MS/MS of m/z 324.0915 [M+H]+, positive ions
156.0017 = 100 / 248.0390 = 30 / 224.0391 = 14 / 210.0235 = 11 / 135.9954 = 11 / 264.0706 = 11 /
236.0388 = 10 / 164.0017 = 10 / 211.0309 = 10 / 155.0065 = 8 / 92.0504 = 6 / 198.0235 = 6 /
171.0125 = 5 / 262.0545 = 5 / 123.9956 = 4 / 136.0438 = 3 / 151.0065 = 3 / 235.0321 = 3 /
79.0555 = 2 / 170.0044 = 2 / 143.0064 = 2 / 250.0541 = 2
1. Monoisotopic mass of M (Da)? 323.0837
2. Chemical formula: C15H15ClFN3O2
3. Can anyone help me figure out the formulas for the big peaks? 248.0390 C12H8ClFN3+; 224.0391 C10H8ClFN3+; 210.0235 C9H6ClFN3+
4. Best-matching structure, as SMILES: COC(=O)C1CCc2nnc(-c3ccc(Cl)cc3F)n2CC1
5. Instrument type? Bruker timsTOF Pro 2
6. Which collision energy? 60 eV
7. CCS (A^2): 171.6
